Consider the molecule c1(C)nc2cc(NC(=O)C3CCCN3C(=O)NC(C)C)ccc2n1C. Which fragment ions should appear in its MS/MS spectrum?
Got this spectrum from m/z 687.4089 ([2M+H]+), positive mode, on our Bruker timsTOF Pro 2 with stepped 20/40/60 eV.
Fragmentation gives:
70.0652(6)
155.1187(3)
162.1033(37)
259.1552(49)
344.2086(100)
Ion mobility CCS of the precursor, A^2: 263.8
